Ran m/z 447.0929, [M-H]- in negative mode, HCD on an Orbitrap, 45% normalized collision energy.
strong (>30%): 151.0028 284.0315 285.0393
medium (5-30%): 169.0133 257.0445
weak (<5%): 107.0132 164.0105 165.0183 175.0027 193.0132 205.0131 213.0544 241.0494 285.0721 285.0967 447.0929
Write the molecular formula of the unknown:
C21H20O11
What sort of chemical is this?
Flavonoids / Flavonoid glycosides
Natural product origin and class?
Shikimates and Phenylpropanoids > Flavonoids > Flavonols
Please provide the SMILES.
O=c1c(O)c(-c2ccc(O)cc2)oc2cc(OC3OC(CO)C(O)C(O)C3O)cc(O)c12
Name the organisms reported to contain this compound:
Sedum sarmentosum, Maclura pomifera, Maclura cochinchinensis and others
